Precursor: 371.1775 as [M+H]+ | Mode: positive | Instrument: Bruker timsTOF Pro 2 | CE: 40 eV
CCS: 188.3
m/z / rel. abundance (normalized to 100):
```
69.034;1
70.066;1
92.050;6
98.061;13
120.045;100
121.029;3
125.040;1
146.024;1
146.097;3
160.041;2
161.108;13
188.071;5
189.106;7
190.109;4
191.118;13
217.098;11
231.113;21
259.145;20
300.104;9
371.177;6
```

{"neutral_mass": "370.1693", "precursor_ion": "C21H24FN2O3+", "formula": "C21H23FN2O3", "smiles": "O=C(CCCOc1ccc(F)cc1)Nc1ccc(C(=O)N2CCCC2)cc1", "name": "4-(4-fluorophenoxy)-N-[4-(pyrrolidine-1-carbonyl)phenyl]butanamide"}
